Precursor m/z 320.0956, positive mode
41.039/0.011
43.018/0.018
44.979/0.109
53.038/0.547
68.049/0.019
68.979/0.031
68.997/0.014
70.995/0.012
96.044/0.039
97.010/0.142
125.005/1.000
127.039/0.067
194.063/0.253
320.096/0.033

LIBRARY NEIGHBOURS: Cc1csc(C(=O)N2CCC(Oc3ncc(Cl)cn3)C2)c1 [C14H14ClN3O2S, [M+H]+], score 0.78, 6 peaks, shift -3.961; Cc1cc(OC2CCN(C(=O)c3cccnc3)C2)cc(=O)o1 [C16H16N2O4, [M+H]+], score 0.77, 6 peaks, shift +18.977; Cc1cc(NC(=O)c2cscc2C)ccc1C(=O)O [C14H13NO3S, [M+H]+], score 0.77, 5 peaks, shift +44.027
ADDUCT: [M+H]+
NEUTRAL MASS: 319.0878
CANDIDATE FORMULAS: C8H19ClFN5O3S (+0.6 ppm), C10H23Cl2N3O2S (-1.5 ppm), C16H17NO4S (+1.5 ppm), C17H10FN5O (+4.3 ppm); 29 CHNOPSFCl formulas within 5 ppm
FORMULA: C16H17NO4S
FRAGMENTS: 194.063 C10H12NOS+, 125.005 C6H5OS+, 53.038 C4H5+
SMILES: Cc1cc(OC2CCN(C(=O)c3ccc(C)s3)C2)cc(=O)o1
INSTRUMENT: Orbitrap ID-X, MSn scans merged into one pseudo-MS2
COLLISION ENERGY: stepped or merged NCE 20/30/40/60
